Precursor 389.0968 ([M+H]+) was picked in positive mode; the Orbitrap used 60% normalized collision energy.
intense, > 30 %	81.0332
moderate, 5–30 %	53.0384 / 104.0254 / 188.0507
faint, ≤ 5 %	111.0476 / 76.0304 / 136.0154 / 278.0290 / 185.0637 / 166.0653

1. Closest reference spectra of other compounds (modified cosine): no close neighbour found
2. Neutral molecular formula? C19H17FN2O4S
3. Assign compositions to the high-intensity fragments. 104.0254 C7H4O+, 81.0332 C5H5O+, 53.0384 C4H5+
4. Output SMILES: CN(Cc1ccco1)C(=O)c1cccc(S(=O)(=O)Nc2ccccc2F)c1
